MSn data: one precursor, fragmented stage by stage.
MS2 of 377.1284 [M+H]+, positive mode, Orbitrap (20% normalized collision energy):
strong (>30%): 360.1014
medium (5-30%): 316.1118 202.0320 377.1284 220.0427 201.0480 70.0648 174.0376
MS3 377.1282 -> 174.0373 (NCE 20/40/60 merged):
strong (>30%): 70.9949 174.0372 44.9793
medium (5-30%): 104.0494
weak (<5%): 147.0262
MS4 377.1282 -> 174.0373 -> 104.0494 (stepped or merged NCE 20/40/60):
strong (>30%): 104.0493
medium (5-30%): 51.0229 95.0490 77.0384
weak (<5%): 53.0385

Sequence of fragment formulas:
C17H21N4O4S+ -(C7H13N3O4)-> C10H8NS+
- What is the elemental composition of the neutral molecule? C17H20N4O4S
- Any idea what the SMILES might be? NC(=O)NCCCC(NC(=O)Cc1csc(-c2ccccc2)n1)C(=O)O
